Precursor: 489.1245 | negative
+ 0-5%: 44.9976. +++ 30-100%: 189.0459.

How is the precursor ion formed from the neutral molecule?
[M+HCOO]-
Deduce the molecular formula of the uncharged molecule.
C21H21FN4O4S
What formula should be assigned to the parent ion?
C22H22FN4O6S-
Annotated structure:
CN(C)S(=O)(=O)c1ccc(C(=O)NCCOc2ccc(-c3ccc(F)cc3)nn2)cc1
Instrument:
Orbitrap ID-X
CE:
NCE 60
